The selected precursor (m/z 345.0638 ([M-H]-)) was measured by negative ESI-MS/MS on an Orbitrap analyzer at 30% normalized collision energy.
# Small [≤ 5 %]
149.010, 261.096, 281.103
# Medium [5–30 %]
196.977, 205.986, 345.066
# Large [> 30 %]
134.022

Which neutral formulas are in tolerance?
C13H13F3N4O2S (-0.2 ppm), C15H19FO4S2 (+0.6 ppm), C16H15N2O5P (-2.3 ppm), C11H20Cl2N2O6 (+3.6 ppm); 54 CHNOPSFCl formulas within 5 ppm
What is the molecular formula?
C13H13F3N4O2S
For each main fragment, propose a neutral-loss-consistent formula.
196.977 C5H2F3NO2S-; 134.022 C5H3F3N-
Suggested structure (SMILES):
O=S(=O)(Nc1cnc(CC2CC2)nc1)c1c[nH]c(C(F)(F)F)c1
